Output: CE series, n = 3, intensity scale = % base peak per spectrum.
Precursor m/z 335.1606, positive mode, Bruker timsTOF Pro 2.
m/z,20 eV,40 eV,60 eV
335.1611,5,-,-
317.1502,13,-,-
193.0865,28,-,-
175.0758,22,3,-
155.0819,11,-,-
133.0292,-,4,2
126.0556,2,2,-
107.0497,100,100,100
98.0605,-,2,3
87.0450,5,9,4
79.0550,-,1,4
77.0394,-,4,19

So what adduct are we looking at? [M+H]+
Neutral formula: C17H22N2O5
Write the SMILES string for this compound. CN1CC(C(=O)NCc2ccc(OCCCC(=O)O)cc2)CC1=O
